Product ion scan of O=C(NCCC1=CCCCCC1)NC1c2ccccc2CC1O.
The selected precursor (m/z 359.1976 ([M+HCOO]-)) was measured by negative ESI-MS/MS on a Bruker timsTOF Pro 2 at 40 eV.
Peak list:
{"mz": 130.066, "i": 100} <C9H8N->;
{"mz": 295.183, "i": 34} <C19H23N2O->;
{"mz": 148.077, "i": 26} <C9H10NO->;
{"mz": 128.051, "i": 4} <C9H6N->
Collision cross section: 188.9
